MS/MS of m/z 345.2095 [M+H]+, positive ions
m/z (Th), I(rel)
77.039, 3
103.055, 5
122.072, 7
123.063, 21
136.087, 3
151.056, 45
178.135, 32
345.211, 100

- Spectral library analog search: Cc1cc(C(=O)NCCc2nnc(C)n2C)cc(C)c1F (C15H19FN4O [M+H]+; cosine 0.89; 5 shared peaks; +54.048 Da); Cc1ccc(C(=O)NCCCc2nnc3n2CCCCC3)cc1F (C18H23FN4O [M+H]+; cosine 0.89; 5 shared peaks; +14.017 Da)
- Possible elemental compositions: C18H30ClFN2O (-2.5 ppm), C19H25FN4O (+2.9 ppm), C14H25F5N4 (+6.6 ppm); 30 CHNOPSFCl formulas within 10 ppm
- Provide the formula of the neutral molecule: C19H25FN4O
- Characteristic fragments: 77.039 = phenyl
- Number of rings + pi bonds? 9
- Give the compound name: 4-fluoro-3,5-dimethyl-N-(3-{5H,6H,7H,8H,9H-[1,2,4]triazolo[4,3-a]azepin-3-yl}propyl)benzamide
- Proposed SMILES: Cc1cc(C(=O)NCCCc2nnc3n2CCCCC3)cc(C)c1F
- Which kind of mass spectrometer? Bruker timsTOF Pro 2
- Collision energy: 20/40/60 eV combined
- CCS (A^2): 191.5
